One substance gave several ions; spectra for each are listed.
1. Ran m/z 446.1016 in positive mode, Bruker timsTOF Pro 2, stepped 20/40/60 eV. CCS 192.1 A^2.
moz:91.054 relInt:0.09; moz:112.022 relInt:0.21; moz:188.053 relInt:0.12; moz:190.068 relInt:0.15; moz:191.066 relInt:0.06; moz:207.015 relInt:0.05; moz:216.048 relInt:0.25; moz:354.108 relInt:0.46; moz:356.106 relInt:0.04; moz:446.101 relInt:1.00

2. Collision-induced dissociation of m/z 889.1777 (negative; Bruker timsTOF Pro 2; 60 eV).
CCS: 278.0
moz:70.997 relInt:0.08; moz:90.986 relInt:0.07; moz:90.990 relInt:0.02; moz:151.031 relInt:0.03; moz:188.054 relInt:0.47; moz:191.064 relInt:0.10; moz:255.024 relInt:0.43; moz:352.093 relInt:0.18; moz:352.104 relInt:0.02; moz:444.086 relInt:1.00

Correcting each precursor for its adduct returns 445.0943 from 446.1016 as [M+H]+; 445.0925 from 889.1777 as [2M-H]-.
formula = C21H20FN3O3S2
fragments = from the [M+H]+ precursor, 354.108 C19H17FN3OS+, 216.048 C12H10NOS+, 190.068 C11H12NS+, 188.053 C8H11FNOS+, 112.022 C5H6NS+
smiles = Cc1nc(Cc2ccccc2)sc1C(=O)Nc1ccc(F)c(N2CCCS2(=O)=O)c1
